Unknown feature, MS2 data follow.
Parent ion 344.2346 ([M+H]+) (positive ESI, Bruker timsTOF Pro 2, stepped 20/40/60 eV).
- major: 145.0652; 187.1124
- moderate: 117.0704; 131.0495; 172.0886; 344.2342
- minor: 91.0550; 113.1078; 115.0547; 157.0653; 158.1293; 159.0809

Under [M+H]+, neutral M equals 344.2346 - 1.0073 = 343.2273 Da.
There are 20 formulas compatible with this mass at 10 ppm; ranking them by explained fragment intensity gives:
C20H29N3O2 +3.9 ppm, 98%
C10H27F2N9O2 +5.1 ppm, 65%
C11H31FN7O2P +3.6 ppm, 62%
On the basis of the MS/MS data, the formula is C20H29N3O2 (+3.9 ppm; 8 rings and double bonds).
Explained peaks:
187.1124 C13H15O+, loss of C7H15N3O
145.0652 C10H9O+, loss of C10H21N3O
131.0495 C9H7O+, loss of C11H23N3O
117.0704 C9H9+, loss of C11H21N3O2
115.0547 C9H7+, loss of C11H23N3O2
113.1078 C6H13N2+, loss of C14H17NO2
91.0550 C7H7+, loss of C13H23N3O2
Each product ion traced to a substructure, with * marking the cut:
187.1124 *C(c1oc2ccccc2c1C)C(C)C
145.0652 *C(*)c1oc2ccccc2c1C
131.0495 *c1oc2ccccc2c1C
113.1078 *CN1CCN(C)CC1
Conclusion: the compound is o1c(C(NC(=O)CN2CCN(C)CC2)C(C)C)c(C)c2ccccc12, formula C20H29N3O2.
